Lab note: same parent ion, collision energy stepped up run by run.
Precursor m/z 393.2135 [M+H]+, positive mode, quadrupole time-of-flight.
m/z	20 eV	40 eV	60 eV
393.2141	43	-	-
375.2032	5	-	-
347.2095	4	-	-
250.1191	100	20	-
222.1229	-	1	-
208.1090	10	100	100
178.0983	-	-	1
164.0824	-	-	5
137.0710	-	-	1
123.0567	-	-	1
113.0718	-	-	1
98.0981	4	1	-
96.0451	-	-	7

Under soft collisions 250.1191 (C12H16N3O3+) leads; under hard collisions 208.1090 (C10H14N3O2+) leads.
FORMULA: C19H28N4O5
SMILES: c1(CCC(=O)NC2(C(=O)O)CCCCC2)c(C)nc(N2CCOCC2)[nH]c1=O
